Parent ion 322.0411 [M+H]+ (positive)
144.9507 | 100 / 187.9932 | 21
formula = C14H12ClN3O2S
precursor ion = C14H13ClN3O2S+
fragments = 187.9932 C7H7ClNOS+, 144.9507 C5H2ClOS+
smiles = O=C(NCCn1cc(-c2ccoc2)cn1)c1ccc(Cl)s1
instrument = Orbitrap ID-X
collision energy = NCE 60
